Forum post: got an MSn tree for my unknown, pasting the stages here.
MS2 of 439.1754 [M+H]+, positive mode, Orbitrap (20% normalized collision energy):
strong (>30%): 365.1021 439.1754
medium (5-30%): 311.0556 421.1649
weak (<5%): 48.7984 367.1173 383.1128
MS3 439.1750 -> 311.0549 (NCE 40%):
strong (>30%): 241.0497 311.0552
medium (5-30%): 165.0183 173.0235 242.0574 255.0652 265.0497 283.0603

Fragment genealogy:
C25H27O7+ -(C8H16O)-> C17H11O6+
1. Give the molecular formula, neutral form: C25H26O7
2. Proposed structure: CC(=C)C(O)Cc1c(O)cc(O)c2c(=O)c(CC=C(C)C)c(-c3ccc(O)cc3O)oc12
